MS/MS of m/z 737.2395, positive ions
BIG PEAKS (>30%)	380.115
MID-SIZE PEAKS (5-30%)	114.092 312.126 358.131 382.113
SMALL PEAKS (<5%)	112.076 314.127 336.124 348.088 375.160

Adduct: [2M+Na]+
Neutral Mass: 357.1246
Formula: C16H23NO6S
Rdbe: 6
Name: 1-[4-(2-methoxyethyl)benzenesulfonyl]-2-(methoxymethyl)pyrrolidine-2-carboxylic acid
Smiles: COCCc1ccc(S(=O)(=O)N2CCCC2(COC)C(=O)O)cc1
Instrument: Bruker timsTOF Pro 2
Collision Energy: stepped 20/40/60 eV
Ccs: 277.9
